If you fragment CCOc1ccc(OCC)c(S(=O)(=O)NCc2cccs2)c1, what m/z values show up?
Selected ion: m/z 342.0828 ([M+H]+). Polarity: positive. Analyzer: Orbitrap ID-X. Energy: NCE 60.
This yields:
44.9792,5;
53.0384,9;
97.0104,100;
188.0055,2
